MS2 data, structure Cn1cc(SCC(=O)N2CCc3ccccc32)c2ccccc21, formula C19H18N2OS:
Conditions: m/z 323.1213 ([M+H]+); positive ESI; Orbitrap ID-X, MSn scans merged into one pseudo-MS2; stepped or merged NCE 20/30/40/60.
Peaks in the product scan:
44.979, 0.21 (CHS+)
77.038, 0.06 (C6H5+)
91.054, 0.04 (C7H7+)
95.049, 0.04
118.065, 0.12 (C8H8N+)
119.073, 0.06 (C8H9N+)
120.081, 0.18 (C8H10N+)
121.011, 0.06
130.065, 0.32 (C9H8N+)
161.083, 0.04 (C10H11NO+)
162.037, 0.31 (C9H8NS+)
173.029, 0.04 (C10H7NS+)
174.037, 1.00 (C10H8NS+)
202.032, 0.36 (C11H8NOS+)
254.062, 0.05
323.120, 0.09 (C19H19N2OS+)
